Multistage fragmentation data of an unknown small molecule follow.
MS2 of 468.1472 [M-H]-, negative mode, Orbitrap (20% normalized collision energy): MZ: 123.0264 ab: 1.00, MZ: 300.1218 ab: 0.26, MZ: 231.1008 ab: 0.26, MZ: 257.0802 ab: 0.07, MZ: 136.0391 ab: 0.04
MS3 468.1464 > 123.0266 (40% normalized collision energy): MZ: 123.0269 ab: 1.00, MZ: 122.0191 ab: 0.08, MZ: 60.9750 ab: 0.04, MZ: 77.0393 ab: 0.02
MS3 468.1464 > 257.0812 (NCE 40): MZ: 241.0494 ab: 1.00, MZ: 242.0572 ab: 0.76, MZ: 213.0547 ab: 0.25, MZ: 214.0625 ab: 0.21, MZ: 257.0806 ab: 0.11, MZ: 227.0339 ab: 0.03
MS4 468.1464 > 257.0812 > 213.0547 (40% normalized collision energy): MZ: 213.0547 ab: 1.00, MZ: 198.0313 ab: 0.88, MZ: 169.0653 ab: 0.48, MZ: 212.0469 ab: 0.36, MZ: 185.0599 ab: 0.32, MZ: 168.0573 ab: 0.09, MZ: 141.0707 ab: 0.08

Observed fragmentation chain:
C25H26NO6S- -(C18H19NO6)-> C7H7S-
C25H26NO6S- -(C10H13NO2S)-> C15H13O4- -(C2H4O)-> C13H9O3-
{"formula": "C25H27NO6S", "class": "Carboxylic acids and derivatives", "name": "EiM07-20368", "smiles": "COc1ccc2c(C)c(CCC(=O)NC(CSCc3ccccc3)C(=O)O)c(=O)oc2c1C"}
